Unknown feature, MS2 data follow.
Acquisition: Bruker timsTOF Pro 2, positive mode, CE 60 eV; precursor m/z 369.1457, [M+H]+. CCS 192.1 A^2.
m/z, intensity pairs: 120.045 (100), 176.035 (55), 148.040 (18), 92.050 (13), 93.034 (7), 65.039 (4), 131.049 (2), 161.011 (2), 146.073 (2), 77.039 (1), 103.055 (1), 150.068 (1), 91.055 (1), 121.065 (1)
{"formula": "C20H20N2O5", "smiles": "COc1cc2c(cc1OC)CN(C(=O)c1cccc3c1oc(=O)n3C)CC2", "name": "7-(6,7-dimethoxy-1,2,3,4-tetrahydroisoquinoline-2-carbonyl)-3-methyl-2,3-dihydro-1,3-benzoxazol-2-one"}
